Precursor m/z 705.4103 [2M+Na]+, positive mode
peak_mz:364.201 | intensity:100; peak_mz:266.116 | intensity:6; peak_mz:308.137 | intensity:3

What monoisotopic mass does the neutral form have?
341.2103
Formula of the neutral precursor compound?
C20H27N3O2
MS2 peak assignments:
364.201 C20H27N3NaO2+, 308.137 C16H19N3NaO2+
Q: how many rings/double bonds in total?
9
Contained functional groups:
amide, benzene ring
Enter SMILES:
CN(C(=O)CCc1nc(C(C)(C)C)no1)C1CCc2ccccc2C1
MS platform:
Bruker timsTOF Pro 2
CE:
20/40/60 eV combined
CCS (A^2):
256.7
